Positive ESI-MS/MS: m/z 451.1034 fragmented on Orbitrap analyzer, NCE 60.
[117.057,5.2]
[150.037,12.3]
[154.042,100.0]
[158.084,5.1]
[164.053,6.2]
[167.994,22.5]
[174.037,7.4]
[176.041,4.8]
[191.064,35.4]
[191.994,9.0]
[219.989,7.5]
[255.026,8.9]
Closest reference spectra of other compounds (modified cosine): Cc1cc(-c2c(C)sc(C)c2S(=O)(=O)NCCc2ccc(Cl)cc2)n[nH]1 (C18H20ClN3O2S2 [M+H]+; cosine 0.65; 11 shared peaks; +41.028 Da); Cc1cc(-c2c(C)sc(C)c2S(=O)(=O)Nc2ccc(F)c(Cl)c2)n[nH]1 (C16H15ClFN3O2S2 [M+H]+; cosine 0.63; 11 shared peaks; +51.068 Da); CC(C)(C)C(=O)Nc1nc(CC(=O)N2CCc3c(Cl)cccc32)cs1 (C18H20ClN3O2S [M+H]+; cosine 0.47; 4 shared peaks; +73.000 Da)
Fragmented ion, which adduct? [M+H]+
Possible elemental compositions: C26H21ClFO2P (+2.1 ppm), C20H23ClN4O2S2 (+2.3 ppm), C15H28FO8PS2 (+3.1 ppm), C12H25Cl2F4N4O3P (-3.6 ppm); 176 CHNOPSFCl formulas within 5 ppm
MolecularFormula: C20H23ClN4O2S2
Which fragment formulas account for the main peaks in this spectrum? 255.026 C10H11N2O2S2+, 191.064 C10H11N2S+, 176.041 C9H8N2S+, 174.037 C10H8NS+, 167.994 C7H6NS2+, 158.084 C10H10N2+, 154.042 C8H9ClN+, 117.057 C8H7N+
What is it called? 1-(3-CHLOROPHENYL)-4-{[2,5-DIMETHYL-4-(3-METHYL-1H-PYRAZOL-5-YL)THIOPHEN-3-YL]SULFONYL}PIPERAZINE
Translate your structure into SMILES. S(=O)(=O)(c1c(C)sc(C)c1-c1cc(C)[nH]n1)N1CCN(c2cccc(Cl)c2)CC1
